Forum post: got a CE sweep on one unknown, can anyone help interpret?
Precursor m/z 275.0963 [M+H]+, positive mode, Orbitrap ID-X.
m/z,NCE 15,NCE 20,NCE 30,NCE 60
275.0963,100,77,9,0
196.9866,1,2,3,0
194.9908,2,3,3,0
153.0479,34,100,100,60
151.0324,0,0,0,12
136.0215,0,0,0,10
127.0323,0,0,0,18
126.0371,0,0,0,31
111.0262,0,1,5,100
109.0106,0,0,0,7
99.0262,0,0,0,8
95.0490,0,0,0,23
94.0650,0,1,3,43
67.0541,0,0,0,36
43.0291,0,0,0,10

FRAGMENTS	153.0479 C7H9N2S+, 151.0324 C7H7N2S+, 127.0323 C5H7N2S+, 126.0371 C6H8NS+
FORMULA	C13H14N4OS
SMILES	Nc1nc2c(s1)CC(NC(=O)c1ccncc1)CC2
